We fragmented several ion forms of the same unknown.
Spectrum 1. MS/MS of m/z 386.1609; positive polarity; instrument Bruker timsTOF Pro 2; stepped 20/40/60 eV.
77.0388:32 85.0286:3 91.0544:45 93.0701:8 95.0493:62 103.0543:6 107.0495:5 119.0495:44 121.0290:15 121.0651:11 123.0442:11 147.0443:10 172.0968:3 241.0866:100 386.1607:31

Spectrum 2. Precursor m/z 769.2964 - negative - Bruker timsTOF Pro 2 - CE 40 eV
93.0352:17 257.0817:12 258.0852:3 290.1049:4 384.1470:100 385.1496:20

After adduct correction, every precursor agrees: 385.1536 from 386.1609 as [M+H]+; 385.1518 from 769.2964 as [2M-H]-.
formula	C21H23NO6
fragments	from the [2M-H]- precursor, 384.1470 C21H22NO6-, 290.1049 C15H16NO5-, 257.0817 C15H13O4-, 93.0352 C6H5O-
smiles	O=C(O)CC1CN(C(=O)c2ccccc2OCCOc2ccccc2)CCO1
